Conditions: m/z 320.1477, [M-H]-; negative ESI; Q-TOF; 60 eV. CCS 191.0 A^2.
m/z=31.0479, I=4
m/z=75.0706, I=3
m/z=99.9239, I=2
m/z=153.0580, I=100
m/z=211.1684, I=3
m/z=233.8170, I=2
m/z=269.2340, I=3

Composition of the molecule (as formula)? C15H22F3NO3. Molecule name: (1r,4r)-4-[(cyclobutylmethyl)(2,2,2-trifluoroethyl)carbamoyl]cyclohexane-1-carboxylic acid. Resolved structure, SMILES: O=C(O)C1CCC(C(=O)N(CC2CCC2)CC(F)(F)F)CC1.
